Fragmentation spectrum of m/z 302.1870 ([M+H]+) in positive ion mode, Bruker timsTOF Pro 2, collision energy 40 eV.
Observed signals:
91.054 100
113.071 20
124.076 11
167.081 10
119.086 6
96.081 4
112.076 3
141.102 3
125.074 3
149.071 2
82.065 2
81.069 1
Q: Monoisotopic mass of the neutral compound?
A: 301.1790
Q: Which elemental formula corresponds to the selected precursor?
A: C17H24N3O2+
Q: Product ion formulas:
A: 167.081 C8H11N2O2+; 124.076 C7H10NO+; 119.086 C9H11+; 113.071 C5H9N2O+; 91.054 C7H7+
Q: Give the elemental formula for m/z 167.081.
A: C8H11N2O2+
Q: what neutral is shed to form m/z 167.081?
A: C9H13N
Q: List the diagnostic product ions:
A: 91.054 = benzyl/tropylium
Q: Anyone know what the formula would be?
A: C17H23N3O2
Q: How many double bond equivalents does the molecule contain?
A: 8
Q: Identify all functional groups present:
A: lactam, urea, benzene ring, pyrrolidine
Q: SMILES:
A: CCC(NC(=O)N1CCC2(CNC(=O)C2)C1)c1ccccc1
Q: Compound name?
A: 8-oxo-N-[(1S)-1-phenylpropyl]-2,7-diazaspiro[4.4]nonane-2-carboxamide
